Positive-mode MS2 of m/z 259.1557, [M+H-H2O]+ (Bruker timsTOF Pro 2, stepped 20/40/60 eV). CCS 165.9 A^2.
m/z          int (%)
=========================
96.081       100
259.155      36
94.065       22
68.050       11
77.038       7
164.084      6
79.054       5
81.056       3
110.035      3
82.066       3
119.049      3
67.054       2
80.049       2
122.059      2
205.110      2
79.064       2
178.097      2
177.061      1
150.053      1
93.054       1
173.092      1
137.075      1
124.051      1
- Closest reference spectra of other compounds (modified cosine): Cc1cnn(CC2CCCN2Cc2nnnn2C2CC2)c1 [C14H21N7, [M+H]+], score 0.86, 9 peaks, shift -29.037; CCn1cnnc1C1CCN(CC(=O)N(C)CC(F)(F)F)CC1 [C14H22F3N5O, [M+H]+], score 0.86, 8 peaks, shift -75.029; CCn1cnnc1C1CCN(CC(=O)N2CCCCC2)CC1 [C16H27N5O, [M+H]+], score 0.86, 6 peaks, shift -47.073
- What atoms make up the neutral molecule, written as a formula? C14H20N4O2
- Precursor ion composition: C14H19N4O+
- Proper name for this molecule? N-[1-(cyclopropylmethyl)-1H-pyrazol-4-yl]-7-hydroxy-5-azaspiro[2.4]heptane-5-carboxamide
- Best-matching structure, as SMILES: O=C(Nc1cnn(CC2CC2)c1)N1CC(O)C2(CC2)C1
